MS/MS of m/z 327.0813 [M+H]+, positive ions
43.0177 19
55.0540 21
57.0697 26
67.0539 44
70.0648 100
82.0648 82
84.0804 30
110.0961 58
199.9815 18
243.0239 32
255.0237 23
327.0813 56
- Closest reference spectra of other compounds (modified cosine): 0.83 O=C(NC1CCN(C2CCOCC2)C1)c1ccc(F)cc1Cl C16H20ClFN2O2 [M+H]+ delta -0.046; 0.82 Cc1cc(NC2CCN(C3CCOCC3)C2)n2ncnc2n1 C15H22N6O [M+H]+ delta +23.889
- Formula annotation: C13H19BrN4O
- Which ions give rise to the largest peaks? 255.0237 C9H12BrN4+, 243.0239 C8H12BrN4+, 110.0961 C7H12N+, 84.0804 C5H10N+, 82.0648 C5H8N+, 70.0648 C4H8N+, 67.0539 C5H7+, 57.0697 C4H9+
- Are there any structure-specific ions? 70.0648 = pyrrolinium (proline/pyrrolidine immonium); 57.0697 = butyl cation
- Structure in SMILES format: C1COCCC1N1CCC(Nc2ncc(Br)cn2)C1
- Name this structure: 5-bromo-N-[1-(oxan-4-yl)pyrrolidin-3-yl]pyrimidin-2-amine
- Which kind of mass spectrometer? Orbitrap ID-X
- Collision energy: NCE 45%
